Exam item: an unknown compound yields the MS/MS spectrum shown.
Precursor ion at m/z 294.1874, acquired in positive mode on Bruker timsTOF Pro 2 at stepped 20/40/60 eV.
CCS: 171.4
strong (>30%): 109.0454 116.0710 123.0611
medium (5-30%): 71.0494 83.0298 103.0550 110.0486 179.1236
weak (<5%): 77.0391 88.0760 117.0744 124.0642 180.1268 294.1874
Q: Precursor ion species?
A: [M+H]+
Q: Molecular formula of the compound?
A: C17H24FNO2
Q: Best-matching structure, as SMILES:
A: CC(C)(C)CC(NC(=O)C1CCCO1)c1ccc(F)cc1
